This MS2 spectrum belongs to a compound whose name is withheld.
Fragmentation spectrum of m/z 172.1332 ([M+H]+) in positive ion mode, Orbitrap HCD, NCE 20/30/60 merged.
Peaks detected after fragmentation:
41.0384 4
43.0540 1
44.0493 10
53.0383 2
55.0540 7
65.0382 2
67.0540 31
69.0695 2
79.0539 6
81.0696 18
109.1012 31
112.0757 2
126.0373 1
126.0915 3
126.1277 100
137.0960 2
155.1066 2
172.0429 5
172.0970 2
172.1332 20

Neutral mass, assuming [M+H]+: 172.1332 - 1.0073 = 171.1259 Da.
Just C9H17NO2 matches inside 5 ppm; mass error 0.0 ppm, RDBE 2.
Working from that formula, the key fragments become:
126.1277 C8H16N+, loss of formic acid (or H2O + CO) (CH2O2)
109.1012 C8H13+, loss of CH5NO2
81.0696 C6H9+, loss of C3H9NO2
79.0539 C6H7+, loss of C3H11NO2
67.0540 C5H7+, loss of C4H11NO2
55.0540 C4H7+, loss of C5H11NO2
44.0493 C2H6N+, loss of C7H12O2
41.0384 C3H5+, loss of C6H13NO2
Bond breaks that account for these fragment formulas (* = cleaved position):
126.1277 *C(C)(N)C1CCCCC1
109.1012 *C(*)(C)C1CCCCC1
81.0696 *C1CCCCC1
67.0540 *CCCCC*
Confirmed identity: 2-amino-2-cyclohexylpropanoic acid, C9H17NO2, C1(C(C)(N)C(=O)O)CCCCC1
Note: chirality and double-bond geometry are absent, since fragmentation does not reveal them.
